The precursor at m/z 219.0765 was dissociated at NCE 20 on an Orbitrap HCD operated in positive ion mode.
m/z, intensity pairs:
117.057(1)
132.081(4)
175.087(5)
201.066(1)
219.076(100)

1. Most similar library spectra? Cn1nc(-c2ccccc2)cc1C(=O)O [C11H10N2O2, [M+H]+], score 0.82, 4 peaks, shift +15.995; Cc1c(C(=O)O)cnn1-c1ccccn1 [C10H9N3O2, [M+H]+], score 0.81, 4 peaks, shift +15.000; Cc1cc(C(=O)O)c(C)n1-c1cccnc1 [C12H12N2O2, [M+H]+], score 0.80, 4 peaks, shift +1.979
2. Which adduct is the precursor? [M+H]+
3. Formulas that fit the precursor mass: C11H10N2O3 (+0.4 ppm), C7H14F3O2P (+4.0 ppm), C6H11ClN6O (+4.3 ppm), C8H11FN2O4 (-4.9 ppm); 7 CHNOPSFCl formulas within 5 ppm
4. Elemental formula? C11H10N2O3
5. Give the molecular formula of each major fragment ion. 175.087 C10H11N2O+
6. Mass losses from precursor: CO2 (carbon dioxide) to 175.087
7. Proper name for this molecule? 4-(5-methyl-2-oxo-2,3-dihydro-1H-imidazol-1-yl)benzoic acid
8. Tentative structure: Cc1c[nH]c(=O)n1-c1ccc(C(=O)O)cc1
